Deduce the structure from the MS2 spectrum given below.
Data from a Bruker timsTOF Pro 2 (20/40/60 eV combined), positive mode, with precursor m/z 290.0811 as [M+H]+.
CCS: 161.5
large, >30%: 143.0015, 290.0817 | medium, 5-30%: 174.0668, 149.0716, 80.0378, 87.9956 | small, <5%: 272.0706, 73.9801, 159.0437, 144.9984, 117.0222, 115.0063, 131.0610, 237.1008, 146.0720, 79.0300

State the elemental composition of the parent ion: C13H13ClN5O+. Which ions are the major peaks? 272.0706 C13H11ClN5+; 174.0668 C9H8N3O+; 143.0015 C5H4ClN2O+; 80.0378 C4H4N2+. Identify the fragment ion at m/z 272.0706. C13H11ClN5+. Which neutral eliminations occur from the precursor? H2O (water) to 272.0706. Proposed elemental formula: C13H12ClN5O. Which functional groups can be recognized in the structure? amide, benzene ring, imidazole, pyrazole, aryl chloride. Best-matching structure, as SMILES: O=C(Nc1nc2ccccc2n1C)c1c(Cl)cnn1C.
